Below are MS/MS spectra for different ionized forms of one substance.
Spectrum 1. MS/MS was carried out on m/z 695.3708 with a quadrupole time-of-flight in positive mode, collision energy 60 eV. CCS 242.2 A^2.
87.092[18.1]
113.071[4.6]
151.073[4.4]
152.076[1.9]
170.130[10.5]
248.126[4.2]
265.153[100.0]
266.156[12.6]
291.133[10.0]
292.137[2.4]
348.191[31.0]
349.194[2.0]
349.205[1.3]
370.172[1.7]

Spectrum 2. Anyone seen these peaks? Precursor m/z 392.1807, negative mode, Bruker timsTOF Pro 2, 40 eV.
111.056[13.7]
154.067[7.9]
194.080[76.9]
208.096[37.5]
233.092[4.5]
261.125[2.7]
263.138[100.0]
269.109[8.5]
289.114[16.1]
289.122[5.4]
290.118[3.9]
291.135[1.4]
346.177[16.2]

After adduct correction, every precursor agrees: 347.1818 from 695.3708 as [2M+H]+; 347.1825 from 392.1807 as [M+HCOO]-.
Question: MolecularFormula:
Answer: C16H24F3N3O2
Question: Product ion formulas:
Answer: from the [2M+H]+ precursor, 265.153 C12H20F3N2O+; 170.130 C8H16N3O+; 151.073 C7H10F3+; 113.071 C5H9N2O+; 87.092 C4H11N2+
Question: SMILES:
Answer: O=C(NC1CC1)NC1CCN(C(=O)C2CCCC(C(F)(F)F)C2)C1
